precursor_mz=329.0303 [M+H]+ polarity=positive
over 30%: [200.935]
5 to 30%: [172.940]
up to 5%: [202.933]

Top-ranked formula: C13H14BrFN2O2
Annotate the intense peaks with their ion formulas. 200.935 C7H3BrFO+; 172.940 C6H3BrF+
Compound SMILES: CC1CN(C(=O)c2cc(Br)ccc2F)CC1C(N)=O
MS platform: Bruker timsTOF Pro 2
Which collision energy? 40 eV
CCS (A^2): 163.2
